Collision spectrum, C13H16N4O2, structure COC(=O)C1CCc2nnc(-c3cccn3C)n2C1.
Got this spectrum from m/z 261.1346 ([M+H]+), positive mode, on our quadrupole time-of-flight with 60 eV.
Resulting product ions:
m/z 78.034 (34) | 80.050 (52) | 81.057 (24) | 93.045 (17) | 95.061 (27) | 105.045 (37) | 106.053 (33) | 106.065 (15) | 107.061 (100) | 121.063 (16) | 162.091 (15) | 201.114 (17).
